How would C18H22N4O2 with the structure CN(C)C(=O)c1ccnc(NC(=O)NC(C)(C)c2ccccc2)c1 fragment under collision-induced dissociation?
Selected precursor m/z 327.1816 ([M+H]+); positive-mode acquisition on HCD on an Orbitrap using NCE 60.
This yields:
|| mass || Height || Ion ||
|| 72.0443 || 83 || C3H6NO+ ||
|| 91.0541 || 1000 ||  ||
|| 119.0240 || 29 || C6H3N2O+ ||
|| 119.0855 || 339 || C9H11+ ||
|| 121.0396 || 45 || C6H5N2O+ ||
|| 147.0189 || 143 || C7H3N2O2+ ||
|| 148.0869 || 32 || C8H10N3+ ||
|| 149.0709 || 163 || C8H9N2O+ ||
|| 166.0976 || 191 || C8H12N3O+ ||
|| 167.0817 || 101 ||  ||
|| 174.0664 || 30 || C9H8N3O+ ||
|| 192.0769 || 397 || C9H10N3O2+ ||
